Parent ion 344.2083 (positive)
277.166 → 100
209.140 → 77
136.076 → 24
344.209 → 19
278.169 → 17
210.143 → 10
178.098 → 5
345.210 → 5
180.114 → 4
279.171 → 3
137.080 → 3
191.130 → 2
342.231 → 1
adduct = [M+H]+
neutral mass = 343.2008
formula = C18H25N5O2
groups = amide, pyrrolidine, pyrazole
smiles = CNC(=O)C1CN(C(=O)CCCn2cccc2)CC1c1cnn(C)c1
instrument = Bruker timsTOF Pro 2
collision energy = 20 eV
ccs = 183.4
